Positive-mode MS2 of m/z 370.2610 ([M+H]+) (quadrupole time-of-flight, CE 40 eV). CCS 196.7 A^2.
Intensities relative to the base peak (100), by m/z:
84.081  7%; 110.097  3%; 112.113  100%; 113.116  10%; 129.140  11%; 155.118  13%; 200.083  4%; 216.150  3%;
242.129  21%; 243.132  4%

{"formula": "C21H31N5O", "smiles": "CCN1CCC(NC(=O)Nc2cnn(-c3ccccc3C)c2C(C)C)CC1"}
